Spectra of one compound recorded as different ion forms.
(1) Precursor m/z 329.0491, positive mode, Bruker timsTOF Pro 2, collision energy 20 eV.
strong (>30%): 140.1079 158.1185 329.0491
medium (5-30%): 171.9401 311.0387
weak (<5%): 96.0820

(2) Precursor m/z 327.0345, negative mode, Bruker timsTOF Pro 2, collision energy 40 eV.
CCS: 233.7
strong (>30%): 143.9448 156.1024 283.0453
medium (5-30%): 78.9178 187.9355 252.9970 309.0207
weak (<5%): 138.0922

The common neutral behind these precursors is 328.0418 from 329.0491 as [M+H]+; 328.0418 from 327.0345 as [M-H]-.
- Which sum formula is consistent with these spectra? C13H17BrN2O3
- What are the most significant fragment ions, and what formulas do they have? from the [M-H]- precursor, 283.0453 C12H16BrN2O-; 252.9970 C10H10BrN2O-; 156.1024 C8H14NO2-; 143.9448 C4H3BrN-; 78.9178 Br-
- SMILES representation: O=C(O)CCC1CCCN(C(=O)c2cc(Br)c[nH]2)C1
- Identity: 3-[1-(4-bromo-1H-pyrrole-2-carbonyl)piperidin-3-yl]propanoic acid
